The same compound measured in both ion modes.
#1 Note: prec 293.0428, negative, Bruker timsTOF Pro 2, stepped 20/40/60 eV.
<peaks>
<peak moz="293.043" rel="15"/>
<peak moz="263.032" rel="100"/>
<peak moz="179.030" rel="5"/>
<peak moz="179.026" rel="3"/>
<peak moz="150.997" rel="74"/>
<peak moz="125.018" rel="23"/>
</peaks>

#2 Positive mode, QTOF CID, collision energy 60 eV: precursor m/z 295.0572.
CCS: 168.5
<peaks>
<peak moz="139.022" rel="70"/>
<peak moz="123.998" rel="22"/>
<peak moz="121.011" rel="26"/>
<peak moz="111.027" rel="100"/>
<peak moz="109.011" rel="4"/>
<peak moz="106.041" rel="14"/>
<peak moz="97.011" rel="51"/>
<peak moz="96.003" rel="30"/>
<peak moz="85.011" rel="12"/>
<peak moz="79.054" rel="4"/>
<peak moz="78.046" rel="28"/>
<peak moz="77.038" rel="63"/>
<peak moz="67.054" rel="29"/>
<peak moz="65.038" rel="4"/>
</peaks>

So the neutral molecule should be 294.0501 from 293.0428 as [M-H]-; 294.0499 from 295.0572 as [M+H]+.
{"formula": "C13H14N2O2S2", "fragments": "from the [M-H]- precursor, 263.032 C12H11N2OS2-; 150.997 C6H3N2OS-; 125.018 C5H5N2S-", "smiles": "C(=O)(Nc1nc2c(s1)COCC2)c1sccc1CC"}
